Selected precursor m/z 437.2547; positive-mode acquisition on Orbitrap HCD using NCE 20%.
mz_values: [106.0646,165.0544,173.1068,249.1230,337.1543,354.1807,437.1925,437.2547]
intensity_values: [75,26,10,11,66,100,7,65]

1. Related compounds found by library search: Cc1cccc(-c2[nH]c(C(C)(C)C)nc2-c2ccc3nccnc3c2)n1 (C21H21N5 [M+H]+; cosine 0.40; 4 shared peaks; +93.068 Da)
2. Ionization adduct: [M+H]+
3. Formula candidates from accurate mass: C25H32N4O3 (0.0 ppm), C18H37F4N2O3P (-0.8 ppm), C13H35F2N8O4P (-2.9 ppm), C21H40O7S (-4.7 ppm); 42 CHNOPSFCl formulas within 5 ppm
4. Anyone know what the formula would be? C25H32N4O3
5. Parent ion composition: C25H33N4O3+
6. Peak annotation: 337.1543 C20H21N2O3+, 249.1230 C13H17N2O3+, 173.1068 C11H13N2+, 165.0544 C9H9O3+, 106.0646 C7H8N+
7. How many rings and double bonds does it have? 12
8. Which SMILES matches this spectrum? c12ccccc1N=C(NC(C)(C)C)C1(CCN(C(=O)c3cccc(OC)c3OC)C1)NC2
